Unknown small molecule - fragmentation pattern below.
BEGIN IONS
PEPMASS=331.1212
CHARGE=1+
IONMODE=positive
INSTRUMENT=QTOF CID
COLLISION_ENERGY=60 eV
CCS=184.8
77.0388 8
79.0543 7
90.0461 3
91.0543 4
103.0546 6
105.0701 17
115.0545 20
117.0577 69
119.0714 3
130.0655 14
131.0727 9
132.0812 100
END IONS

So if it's [M+H]+, the molecule itself is 331.1212 - 1.0073 = 330.1139 Da.
formula_candidates=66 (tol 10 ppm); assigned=C18H19ClN2O2; error=+1.3 ppm; rdbe=10
Taking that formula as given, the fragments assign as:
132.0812 C9H10N+, loss of C9H10ClNO2
131.0727 C9H9N+, loss of C9H11ClNO2
130.0655 C9H8N+, loss of C9H12ClNO2
117.0577 C8H7N+, loss of C10H13ClNO2
115.0545 C9H7+, loss of C9H13ClN2O2
105.0701 C8H9+, loss of C10H11ClN2O2
103.0546 C8H7+, loss of C10H13ClN2O2
79.0543 C6H7+, loss of C12H13ClN2O2
77.0388 C6H5+, loss of C12H15ClN2O2; phenyl
Output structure COc1cc(Cl)c(C)cc1NC(=O)CN1CCc2ccccc21, formula C18H19ClN2O2.
